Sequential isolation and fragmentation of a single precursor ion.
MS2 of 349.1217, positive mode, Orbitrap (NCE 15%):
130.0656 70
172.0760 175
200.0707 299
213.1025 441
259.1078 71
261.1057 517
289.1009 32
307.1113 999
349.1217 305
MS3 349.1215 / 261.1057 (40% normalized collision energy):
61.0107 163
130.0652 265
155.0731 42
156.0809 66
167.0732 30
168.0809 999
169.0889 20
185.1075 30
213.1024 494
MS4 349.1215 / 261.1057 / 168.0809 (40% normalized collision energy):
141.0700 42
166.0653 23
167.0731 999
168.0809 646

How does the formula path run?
C17H21N2O4S+, minus C3H4O3 gives C14H17N2OS+
1. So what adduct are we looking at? [M+H]+
2. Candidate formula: C17H20N2O4S
3. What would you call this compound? EiM08-11071
4. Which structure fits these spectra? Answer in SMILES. c1ccc2c(c1)c(C(C)=O)cn2CC(=O)NC(CCSC)C(=O)O
